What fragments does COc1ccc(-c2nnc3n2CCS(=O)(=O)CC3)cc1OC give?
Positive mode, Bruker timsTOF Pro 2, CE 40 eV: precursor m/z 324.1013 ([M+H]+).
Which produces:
**30-100%** 216.0773 [C11H10N3O2+]	217.0836	232.1084 [C12H14N3O2+]	244.1085 [C13H14N3O2+]	258.1238 [C14H16N3O2+]	308.0705 [C13H14N3O4S+]	324.1015 [C14H18N3O4S+]
**5-30%** 164.0718	188.0817 [C10H10N3O+]	215.1059	216.1130 [C12H14N3O+]	231.1006	242.0936 [C13H12N3O2+]	260.1393 [C14H18N3O2+]	280.0747 [C12H14N3O3S+]	309.0766 [C13H15N3O4S+]
Ion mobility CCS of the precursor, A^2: 176.3
